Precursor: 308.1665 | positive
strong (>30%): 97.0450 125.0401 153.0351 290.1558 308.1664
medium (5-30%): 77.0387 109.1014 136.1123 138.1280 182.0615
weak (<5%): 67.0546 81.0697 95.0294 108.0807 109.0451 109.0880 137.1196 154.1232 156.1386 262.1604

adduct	[M+H]+
candidate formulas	C17H22FNO3 (+2.8 ppm), C14H27Cl2N3 (+3.3 ppm), C17H25NO2S (-4.5 ppm); 21 CHNOPSFCl formulas within 10 ppm
formula	C17H22FNO3
smiles	c1(C(C(=O)O)N2CCC3(O)CCCCC3C2)ccc(F)cc1
instrument	Bruker timsTOF Pro 2
collision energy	stepped 20/40/60 eV
ccs	169.3
